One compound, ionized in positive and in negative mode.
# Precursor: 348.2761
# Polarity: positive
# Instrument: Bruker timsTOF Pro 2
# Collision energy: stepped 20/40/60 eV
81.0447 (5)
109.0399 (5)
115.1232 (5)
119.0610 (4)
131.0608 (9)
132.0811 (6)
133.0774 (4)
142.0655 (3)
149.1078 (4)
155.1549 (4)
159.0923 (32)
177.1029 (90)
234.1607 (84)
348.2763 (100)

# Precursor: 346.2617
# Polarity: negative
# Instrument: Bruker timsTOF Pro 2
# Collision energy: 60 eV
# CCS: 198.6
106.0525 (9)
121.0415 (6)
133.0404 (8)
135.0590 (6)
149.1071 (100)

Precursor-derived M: 347.2688 from 348.2761 as [M+H]+; 347.2690 from 346.2617 as [M-H]-.
- What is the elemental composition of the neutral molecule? C19H33N5O
- Dominant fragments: from the [M+H]+ precursor, 234.1607 C13H20N3O+, 177.1029 C10H13N2O+, 159.0923 C10H11N2+, 132.0811 C9H10N+, 131.0608 C8H7N2+
- Compound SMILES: N(CC(C)N1CCN(CC)CC1)C(=O)c1c[nH]nc1C1CCCCC1
